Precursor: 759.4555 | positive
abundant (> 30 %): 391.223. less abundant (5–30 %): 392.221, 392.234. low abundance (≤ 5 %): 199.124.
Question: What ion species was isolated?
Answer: [2M+Na]+
Question: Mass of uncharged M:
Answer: 368.2325
Question: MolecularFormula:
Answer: C20H28N6O
Question: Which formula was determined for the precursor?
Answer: C40H56N12NaO2+
Question: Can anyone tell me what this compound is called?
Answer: 3-(1-cyclohexyl-1H-1,2,4-triazol-3-yl)-1-[2-(1,2,3,4-tetrahydroisoquinolin-2-yl)ethyl]urea
Question: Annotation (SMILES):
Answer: O=C(NCCN1CCc2ccccc2C1)Nc1ncn(C2CCCCC2)n1
Question: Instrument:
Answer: Bruker timsTOF Pro 2
Question: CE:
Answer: 20 eV
Question: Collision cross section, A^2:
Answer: 285.8
